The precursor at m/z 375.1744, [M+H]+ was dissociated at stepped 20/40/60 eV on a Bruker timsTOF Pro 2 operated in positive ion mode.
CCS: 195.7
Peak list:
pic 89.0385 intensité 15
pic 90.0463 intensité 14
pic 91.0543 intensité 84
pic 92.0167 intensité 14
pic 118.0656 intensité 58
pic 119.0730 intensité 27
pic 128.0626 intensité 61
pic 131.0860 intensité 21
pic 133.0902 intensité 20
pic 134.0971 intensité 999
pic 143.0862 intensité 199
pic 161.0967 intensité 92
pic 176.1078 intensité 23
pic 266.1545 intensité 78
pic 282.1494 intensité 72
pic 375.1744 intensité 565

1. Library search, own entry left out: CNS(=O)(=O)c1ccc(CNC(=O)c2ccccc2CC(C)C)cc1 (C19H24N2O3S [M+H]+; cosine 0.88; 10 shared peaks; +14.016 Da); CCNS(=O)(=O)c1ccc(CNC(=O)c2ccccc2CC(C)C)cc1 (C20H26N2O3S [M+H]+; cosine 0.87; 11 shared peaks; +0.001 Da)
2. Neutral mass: 374.1664
3. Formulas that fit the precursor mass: C20H26N2O3S (+1.9 ppm), C19H31ClO3S (-3.0 ppm), C13H23FN8O2S (+6.0 ppm); 90 CHNOPSFCl formulas within 10 ppm
4. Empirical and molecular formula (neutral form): C20H26N2O3S
5. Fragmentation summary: 266.1545 C18H20NO+; 161.0967 C11H13O+; 143.0862 C11H11+; 134.0971 C9H12N+; 128.0626 C10H8+; 118.0656 C8H8N+; 91.0543 C7H7+
6. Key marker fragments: 91.0543 = benzyl/tropylium
7. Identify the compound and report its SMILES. c1cc(CNC(=O)c2ccccc2CC(C)C)ccc1S(=O)(=O)N(C)C
